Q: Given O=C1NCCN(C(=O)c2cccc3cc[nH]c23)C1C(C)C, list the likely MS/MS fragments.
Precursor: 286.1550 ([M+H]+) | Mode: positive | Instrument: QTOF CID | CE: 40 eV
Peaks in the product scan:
intense (>30%) | 116.050	143.061	144.045	187.087
